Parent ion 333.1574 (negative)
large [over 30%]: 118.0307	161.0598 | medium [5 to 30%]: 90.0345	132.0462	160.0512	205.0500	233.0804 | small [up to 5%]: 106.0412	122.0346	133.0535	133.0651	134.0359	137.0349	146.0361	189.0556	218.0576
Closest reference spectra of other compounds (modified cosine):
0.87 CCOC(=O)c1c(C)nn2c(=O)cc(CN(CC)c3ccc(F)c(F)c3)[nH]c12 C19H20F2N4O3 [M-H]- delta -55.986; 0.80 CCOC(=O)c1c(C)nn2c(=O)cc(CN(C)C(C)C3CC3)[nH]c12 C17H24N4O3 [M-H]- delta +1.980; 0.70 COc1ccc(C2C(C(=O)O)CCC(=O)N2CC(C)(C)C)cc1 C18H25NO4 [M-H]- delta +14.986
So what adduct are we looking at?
[M-H]-
From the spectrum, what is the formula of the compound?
C16H22N4O4
Which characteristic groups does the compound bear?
ester; tertiary amine; morpholine; pyrazole; pyrimidine
Enter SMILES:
CCOC(=O)c1c(C)nn2c(=O)cc(CN3CCOCC3C)[nH]c12
State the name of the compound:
ethyl 2-methyl-5-[(3-methylmorpholin-4-yl)methyl]-7-oxo-4H,7H-pyrazolo[1,5-a]pyrimidine-3-carboxylate
MS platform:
Bruker timsTOF Pro 2
Which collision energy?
60 eV
Collision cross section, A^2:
180.4
